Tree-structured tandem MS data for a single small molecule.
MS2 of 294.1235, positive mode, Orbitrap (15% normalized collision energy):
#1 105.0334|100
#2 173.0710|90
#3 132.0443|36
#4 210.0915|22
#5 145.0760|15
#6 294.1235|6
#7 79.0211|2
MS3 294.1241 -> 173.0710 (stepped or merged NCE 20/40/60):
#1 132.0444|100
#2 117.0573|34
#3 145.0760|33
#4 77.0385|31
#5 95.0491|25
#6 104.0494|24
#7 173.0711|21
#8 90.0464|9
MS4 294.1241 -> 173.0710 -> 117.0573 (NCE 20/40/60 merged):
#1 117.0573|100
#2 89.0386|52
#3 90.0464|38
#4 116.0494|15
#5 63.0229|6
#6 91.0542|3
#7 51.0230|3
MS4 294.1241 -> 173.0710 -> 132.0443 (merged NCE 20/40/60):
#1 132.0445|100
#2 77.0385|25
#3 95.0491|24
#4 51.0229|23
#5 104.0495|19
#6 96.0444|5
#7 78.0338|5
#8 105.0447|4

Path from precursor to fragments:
C17H16N3O2+ -(C7H7NO)-> C10H9N2O+ -(C2H2NO)-> C8H7N+
C17H16N3O2+ -(C7H7NO)-> C10H9N2O+ -(C2H3N)-> C8H6NO+
Adduct: [M+H]+
Formula: C17H15N3O2
Smiles: Cc1noc(C(NC(=O)c2ccccc2)c2ccccc2)n1
